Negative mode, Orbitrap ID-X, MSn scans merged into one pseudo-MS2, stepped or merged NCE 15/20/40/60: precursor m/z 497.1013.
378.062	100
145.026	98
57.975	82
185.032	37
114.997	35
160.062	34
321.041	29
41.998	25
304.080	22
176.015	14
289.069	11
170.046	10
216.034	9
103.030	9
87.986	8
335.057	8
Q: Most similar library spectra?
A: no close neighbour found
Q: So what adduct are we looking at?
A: [M-H]-
Q: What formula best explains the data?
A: C23H17F3N6O2S
Q: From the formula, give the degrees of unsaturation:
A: 17
Q: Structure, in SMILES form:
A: O=C(CSc1nnc(-c2ccncc2)n1-c1cccc(C(F)(F)F)c1)NC(=O)Nc1ccccc1
